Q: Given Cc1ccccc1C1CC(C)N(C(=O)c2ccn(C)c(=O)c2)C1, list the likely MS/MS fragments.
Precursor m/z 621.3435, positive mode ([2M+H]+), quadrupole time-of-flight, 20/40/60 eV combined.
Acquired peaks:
# dominant [>30%]
311.177
# intermediate [5-30%]
100.076
CCS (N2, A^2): 240.6
